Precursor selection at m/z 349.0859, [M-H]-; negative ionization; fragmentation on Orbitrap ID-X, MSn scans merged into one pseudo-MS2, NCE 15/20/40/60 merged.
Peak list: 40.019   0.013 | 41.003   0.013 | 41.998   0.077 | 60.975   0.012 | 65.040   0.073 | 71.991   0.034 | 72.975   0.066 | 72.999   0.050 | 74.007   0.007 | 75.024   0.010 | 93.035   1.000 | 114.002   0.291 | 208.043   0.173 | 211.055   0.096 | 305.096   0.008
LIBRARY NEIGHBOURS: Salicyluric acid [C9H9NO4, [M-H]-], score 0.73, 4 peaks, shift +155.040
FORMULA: C16H18N2O5S
FRAGMENTS: 208.043 C10H10NO2S-; 114.002 C4H4NOS-; 93.035 C6H5O-
DIAGNOSTIC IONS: 41.998 = cyanate
NP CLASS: Amino acids and Peptides > β-lactams
SMILES: CC1(C)SC2C(NC(=O)COc3ccccc3)C(=O)N2C1C(=O)O
NAME: penicillin v
REPORTED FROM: Sarocladium strictum
